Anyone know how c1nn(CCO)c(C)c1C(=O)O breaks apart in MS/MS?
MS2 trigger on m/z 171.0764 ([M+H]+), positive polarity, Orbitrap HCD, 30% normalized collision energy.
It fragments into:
45.034 49 C2H5O+
56.049 8
68.049 14
82.065 8
83.060 59 C4H7N2+
109.040 9 C5H5N2O+
109.076 71 C6H9N2+
127.050 90 C5H7N2O2+
127.086 9 C6H11N2O+
135.055 15 C7H7N2O+
153.066 100 C7H9N2O2+
171.076 84 C7H11N2O3+
